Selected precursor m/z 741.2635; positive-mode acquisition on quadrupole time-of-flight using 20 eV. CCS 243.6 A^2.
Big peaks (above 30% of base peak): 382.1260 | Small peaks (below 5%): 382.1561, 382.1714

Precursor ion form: [2M+Na]+
Chemical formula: C19H21NO6
Peak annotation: 382.1260 C19H21NNaO6+
